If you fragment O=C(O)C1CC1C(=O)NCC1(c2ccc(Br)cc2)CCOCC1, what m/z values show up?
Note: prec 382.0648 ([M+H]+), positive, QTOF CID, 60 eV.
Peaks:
104.0641: I = 7
113.0233: I = 28 = C5H5O3+
115.0544: I = 14
128.0631: I = 20
129.0698: I = 20 = C10H9+
130.0782: I = 10 = C10H10+
141.0699: I = 28 = C11H9+
143.0867: I = 9 = C11H11+
155.0864: I = 6 = C12H11+
156.0938: I = 5 = C12H12+
168.9656: I = 100 = C7H6Br+
182.9781: I = 4
Collision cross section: 183.6
